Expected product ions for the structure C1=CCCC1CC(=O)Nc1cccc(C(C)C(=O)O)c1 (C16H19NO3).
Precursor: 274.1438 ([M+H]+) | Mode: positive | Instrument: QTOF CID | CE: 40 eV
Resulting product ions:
79.0546: 30 | 81.0704: 62 | 103.0546: 64 | 105.0706: 35 | 119.0498: 32 | 120.0813: 100 | 122.0966: 83 | 146.0608: 40
